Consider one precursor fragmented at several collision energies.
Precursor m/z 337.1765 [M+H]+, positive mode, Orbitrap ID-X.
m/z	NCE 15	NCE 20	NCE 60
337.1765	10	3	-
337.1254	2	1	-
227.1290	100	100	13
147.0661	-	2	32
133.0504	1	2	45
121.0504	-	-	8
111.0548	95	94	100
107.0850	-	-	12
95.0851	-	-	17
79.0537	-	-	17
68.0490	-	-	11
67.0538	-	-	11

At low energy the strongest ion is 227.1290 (C13H15N4+), but at high energy 111.0548 (C5H7N2O+) outgrows it.
Fragments	227.1290 C13H15N4+; 147.0661 C7H7N4+; 133.0504 C6H5N4+; 111.0548 C5H7N2O+; 107.0850 C8H11+; 95.0851 C7H11+; 79.0537 C6H7+; 67.0538 C5H7+
Formula	C18H20N6O
Smiles	C1CCC2CN(c3nccc(C#N)n3)CC12COc1nccc(C)n1
